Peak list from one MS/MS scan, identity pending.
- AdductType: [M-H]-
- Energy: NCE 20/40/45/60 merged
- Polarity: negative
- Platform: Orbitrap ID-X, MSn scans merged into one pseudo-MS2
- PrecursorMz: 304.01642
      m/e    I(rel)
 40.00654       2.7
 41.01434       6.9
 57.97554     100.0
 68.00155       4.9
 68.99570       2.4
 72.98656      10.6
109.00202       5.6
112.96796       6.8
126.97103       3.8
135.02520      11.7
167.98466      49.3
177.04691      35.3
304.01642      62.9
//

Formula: C11H7F4N3OS
Smiles: O=C(Cc1ccc(F)cc1)Nc1nnc(C(F)(F)F)s1
Name: 2-(4-fluorophenyl)-N-[5-(trifluoromethyl)-1,3,4-thiadiazol-2-yl]acetamide
